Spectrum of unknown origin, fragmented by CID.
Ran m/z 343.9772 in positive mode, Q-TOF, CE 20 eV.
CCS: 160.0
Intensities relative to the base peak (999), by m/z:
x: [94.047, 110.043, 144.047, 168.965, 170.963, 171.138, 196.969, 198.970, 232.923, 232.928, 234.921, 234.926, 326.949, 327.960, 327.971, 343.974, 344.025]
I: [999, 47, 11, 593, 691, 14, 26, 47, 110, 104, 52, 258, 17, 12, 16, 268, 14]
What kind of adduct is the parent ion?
[M+H]+
MolecularFormula:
C10H12BrF2NO3S
Groups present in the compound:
alcohol, sulfonamide, benzene ring, aryl bromide
Structural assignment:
O=S(=O)(NCC(F)(F)CO)c1cccc(Br)c1C
